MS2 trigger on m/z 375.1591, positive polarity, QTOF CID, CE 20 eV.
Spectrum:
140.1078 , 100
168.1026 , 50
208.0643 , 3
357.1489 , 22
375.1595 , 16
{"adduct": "[M+H]+", "formula": "C19H23ClN4O2", "smiles": "Cc1cc(NC(=O)C(C(C)C)N2CCCC2=O)nn1-c1ccccc1Cl"}
